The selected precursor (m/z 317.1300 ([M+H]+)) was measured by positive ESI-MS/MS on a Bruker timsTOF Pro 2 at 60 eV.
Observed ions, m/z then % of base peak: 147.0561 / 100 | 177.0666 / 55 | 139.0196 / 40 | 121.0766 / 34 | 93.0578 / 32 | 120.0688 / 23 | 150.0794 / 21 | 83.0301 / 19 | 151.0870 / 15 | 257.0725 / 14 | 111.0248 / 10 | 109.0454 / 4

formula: C17H17FN2O3
smiles: CCOc1c(F)cccc1C(=O)Nc1cnc2c(c1)COCC2
name: 2-ethoxy-3-fluoro-N-{5H,7H,8H-pyrano[4,3-b]pyridin-3-yl}benzamide
